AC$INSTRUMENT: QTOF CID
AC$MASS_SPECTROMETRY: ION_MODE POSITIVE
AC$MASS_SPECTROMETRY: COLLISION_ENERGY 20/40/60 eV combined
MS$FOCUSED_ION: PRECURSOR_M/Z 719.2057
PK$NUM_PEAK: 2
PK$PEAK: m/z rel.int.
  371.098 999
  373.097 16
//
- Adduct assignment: [2M+Na]+
- Enter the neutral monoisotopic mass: 348.1079
- Molecular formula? C16H20N4OS2
